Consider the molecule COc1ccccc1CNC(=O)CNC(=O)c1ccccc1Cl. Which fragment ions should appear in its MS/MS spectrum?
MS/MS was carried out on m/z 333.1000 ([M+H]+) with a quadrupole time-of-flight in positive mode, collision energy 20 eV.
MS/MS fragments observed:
91.055(8) 93.070(3) 121.065(100) 138.092(7) 138.995(7) 168.022(5) 196.017(8)
